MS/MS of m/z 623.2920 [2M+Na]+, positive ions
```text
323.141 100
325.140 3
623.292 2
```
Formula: C14H24N2O3S
Instrument: Bruker timsTOF Pro 2
Collision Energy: 20/40/60 eV combined
Ccs: 244.9
